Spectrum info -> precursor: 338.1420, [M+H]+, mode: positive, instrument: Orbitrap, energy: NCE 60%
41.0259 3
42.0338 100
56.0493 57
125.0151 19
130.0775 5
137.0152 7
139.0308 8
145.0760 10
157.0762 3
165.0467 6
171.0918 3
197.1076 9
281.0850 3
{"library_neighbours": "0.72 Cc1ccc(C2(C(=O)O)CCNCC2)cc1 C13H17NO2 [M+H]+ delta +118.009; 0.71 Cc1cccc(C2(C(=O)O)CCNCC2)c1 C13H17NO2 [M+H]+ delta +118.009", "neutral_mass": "337.1346", "candidate_formulas": "C11H22F3NO7 (-0.3 ppm), C20H20ClN3 (+0.4 ppm), C18H19N5S (-4.1 ppm); 25 CHNOPSFCl formulas within 5 ppm", "formula": "C20H20ClN3", "fragments": "197.1076 C13H13N2+, 145.0760 C9H9N2+, 125.0151 C7H6Cl+, 56.0493 C3H6N+, 42.0338 C2H4N+", "rdbe": "12", "groups": "secondary amine; benzene ring; piperidine; pyrazole; aryl chloride", "smiles": "Clc1ccc(C2(c3ccc(-c4cn[nH]c4)cc3)CCNCC2)cc1"}
